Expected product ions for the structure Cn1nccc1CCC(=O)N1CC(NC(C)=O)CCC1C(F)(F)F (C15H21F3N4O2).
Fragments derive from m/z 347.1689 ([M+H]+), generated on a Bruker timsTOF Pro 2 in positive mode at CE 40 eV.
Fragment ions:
# strong (over 30%)
95.061 [C5H7N2+] / 137.071 [C7H9N2O+] / 152.068 [C6H9F3N+]
# medium (5 to 30%)
109.076 [C6H9N2+] / 169.095 [C6H12F3N2+] / 211.105 [C8H14F3N2O+]
# weak (up to 5%)
132.063 [C6H8F2N+]
